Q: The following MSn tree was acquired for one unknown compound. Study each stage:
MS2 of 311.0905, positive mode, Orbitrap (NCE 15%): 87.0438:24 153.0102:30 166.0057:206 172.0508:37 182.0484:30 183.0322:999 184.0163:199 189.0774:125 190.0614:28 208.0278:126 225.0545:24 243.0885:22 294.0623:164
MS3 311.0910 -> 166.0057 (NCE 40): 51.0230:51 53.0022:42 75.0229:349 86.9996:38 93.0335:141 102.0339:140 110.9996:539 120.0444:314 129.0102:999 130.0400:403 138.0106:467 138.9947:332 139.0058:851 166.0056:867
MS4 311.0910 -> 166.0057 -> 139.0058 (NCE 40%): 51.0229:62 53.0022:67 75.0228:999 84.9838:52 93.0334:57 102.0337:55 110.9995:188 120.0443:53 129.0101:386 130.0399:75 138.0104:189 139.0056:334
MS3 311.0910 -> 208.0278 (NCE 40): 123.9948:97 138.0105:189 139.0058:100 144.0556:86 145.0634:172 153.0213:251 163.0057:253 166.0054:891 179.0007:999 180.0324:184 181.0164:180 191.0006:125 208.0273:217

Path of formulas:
C13H16ClN4O3+ -(C5H11N3O2)-> C8H5ClNO+
C13H16ClN4O3+ -(C4H9NO2)-> C9H7ClN3O+
Question: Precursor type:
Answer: [M+H]+
Question: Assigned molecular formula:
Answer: C13H15ClN4O3
Question: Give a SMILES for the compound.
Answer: COCCc1nc(CNc2ccc(Cl)cc2C(N)=O)no1
